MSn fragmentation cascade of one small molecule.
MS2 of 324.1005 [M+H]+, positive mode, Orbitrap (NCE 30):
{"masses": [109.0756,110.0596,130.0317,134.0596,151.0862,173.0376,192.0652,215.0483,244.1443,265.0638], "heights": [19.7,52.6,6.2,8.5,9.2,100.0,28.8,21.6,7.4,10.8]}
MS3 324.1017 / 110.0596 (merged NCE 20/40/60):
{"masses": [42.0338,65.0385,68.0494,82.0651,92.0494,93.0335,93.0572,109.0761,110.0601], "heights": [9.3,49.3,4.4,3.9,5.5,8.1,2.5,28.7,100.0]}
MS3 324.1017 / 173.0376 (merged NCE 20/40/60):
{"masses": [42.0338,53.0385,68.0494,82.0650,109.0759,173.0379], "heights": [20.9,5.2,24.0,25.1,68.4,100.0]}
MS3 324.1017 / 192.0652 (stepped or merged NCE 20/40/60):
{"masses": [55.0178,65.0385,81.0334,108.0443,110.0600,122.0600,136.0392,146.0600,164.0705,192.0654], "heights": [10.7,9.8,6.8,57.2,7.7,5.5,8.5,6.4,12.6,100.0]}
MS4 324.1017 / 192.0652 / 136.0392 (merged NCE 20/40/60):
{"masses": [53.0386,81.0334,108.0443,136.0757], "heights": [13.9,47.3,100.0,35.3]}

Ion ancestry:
C14H18N3O4S+, minus C8H10N2O3S gives C6H8NO+
C14H18N3O4S+, minus C8H9NO2 gives C6H9N2O2S+
1. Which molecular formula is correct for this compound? C14H17N3O4S
2. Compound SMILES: CC1=NS(=O)(=O)NC(C)=C1CCC(=O)Nc1ccc(O)cc1
